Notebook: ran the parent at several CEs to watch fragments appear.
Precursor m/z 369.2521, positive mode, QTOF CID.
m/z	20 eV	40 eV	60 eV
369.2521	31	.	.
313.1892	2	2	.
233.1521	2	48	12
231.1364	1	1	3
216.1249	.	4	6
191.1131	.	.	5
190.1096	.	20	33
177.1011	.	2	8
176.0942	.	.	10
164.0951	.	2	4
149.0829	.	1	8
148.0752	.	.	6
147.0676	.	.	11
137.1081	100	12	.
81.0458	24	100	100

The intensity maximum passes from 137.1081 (C8H13N2+) at low energy to 81.0458 (C4H5N2+) at high energy.
What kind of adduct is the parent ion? [M+H]+
Dominant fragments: 233.1521 C11H17N6+, 190.1096 C9H12N5+, 176.0942 C8H10N5+, 147.0676 C7H7N4+, 137.1081 C8H13N2+, 81.0458 C4H5N2+
MolecularFormula: C19H28N8
Candidate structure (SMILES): Cc1nc(N2CCN(Cc3cnn(C(C)(C)C)c3)CC2)c2cnn(C)c2n1
